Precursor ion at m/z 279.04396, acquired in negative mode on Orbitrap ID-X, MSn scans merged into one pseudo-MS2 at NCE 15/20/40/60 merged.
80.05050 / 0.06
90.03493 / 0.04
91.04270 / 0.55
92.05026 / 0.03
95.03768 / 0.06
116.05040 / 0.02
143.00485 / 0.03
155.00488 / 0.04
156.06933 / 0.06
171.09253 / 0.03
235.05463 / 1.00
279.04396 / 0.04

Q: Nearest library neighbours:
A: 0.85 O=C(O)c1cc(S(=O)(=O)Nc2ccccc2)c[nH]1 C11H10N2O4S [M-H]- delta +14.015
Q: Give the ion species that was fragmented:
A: [M-H]-
Q: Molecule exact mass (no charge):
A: 280.0518
Q: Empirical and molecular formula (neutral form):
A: C12H12N2O4S
Q: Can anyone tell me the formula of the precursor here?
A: C12H11N2O4S-
Q: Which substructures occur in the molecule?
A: carboxylic acid, aniline nitrogen, sulfonamide, benzene ring
Q: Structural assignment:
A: Cn1cc(S(=O)(=O)Nc2ccccc2)cc1C(=O)O
